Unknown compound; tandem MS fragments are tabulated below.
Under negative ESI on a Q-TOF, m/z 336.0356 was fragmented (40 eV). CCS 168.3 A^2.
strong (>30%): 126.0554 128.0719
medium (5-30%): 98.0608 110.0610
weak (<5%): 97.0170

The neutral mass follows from [M-H]- as 336.0356 + 1.0073 = 337.0429 Da.
Allowing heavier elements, C14H16BrN3O2 fits at +0.9 ppm (RDBE 8).
Working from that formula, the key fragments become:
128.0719 C6H10NO2-, loss of C8H5BrN2
126.0554 C6H8NO2-, loss of C8H7BrN2
110.0610 C6H8NO-, loss of C8H7BrN2O
98.0608 C5H8NO-, loss of C9H7BrN2O
Possible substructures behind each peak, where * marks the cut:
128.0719 *C1(C(N)=O)CCOCC1
126.0554 *C1(C(N)=O)CCOCC1
110.0610 *NCC1(*)CCOCC1
With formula C14H16BrN3O2, the structure that explains the spectrum is N#Cc1cc(Br)ccc1NCC1(C(N)=O)CCOCC1.
